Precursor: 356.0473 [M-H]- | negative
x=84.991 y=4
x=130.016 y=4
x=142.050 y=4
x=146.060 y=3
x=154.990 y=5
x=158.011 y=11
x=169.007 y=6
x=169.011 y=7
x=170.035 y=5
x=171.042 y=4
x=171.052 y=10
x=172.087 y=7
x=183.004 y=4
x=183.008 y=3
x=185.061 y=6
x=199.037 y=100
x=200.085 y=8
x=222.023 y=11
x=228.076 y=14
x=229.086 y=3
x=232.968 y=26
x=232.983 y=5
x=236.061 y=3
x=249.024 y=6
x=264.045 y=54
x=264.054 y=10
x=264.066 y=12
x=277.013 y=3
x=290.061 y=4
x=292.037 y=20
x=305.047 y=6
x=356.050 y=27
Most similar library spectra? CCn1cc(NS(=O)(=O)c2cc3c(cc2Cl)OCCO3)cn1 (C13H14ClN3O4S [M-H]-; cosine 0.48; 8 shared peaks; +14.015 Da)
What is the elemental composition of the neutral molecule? C14H16ClN3O4S
Which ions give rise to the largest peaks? 305.047 C13H11N3O4S-, 290.061 C13H12N3O3S-, 264.045 C11H10N3O3S-, 232.968 C8H6ClO4S-, 169.007 C6H5N2O2S-, 154.990 C7H4ClO2-
Q: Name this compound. 7-chloro-N-(3-ethyl-1-methyl-1H-pyrazol-4-yl)-2,3-dihydro-1,4-benzodioxine-6-sulfonamide
Molecular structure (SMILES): CCc1nn(C)cc1NS(=O)(=O)c1cc2c(cc1Cl)OCCO2
Which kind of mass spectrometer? Bruker timsTOF Pro 2
Collision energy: 40 eV
CCS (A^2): 180.1
